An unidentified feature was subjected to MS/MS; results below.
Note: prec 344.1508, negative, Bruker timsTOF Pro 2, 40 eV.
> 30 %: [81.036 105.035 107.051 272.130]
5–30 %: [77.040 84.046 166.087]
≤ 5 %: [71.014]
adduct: [M-H]-
neutral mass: 345.1576
precursor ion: C19H22NO5-
fragments: 272.130 C16H18NO3-; 105.035 C7H5O-; 81.036 C5H5O-
formula: C19H23NO5
rdbe: 9
groups: carboxylic acid; tertiary amine; benzene ring; morpholine; furan
smiles: Cc1ccc(C2COCCN2Cc2ccc(OC(C)C(=O)O)cc2)o1
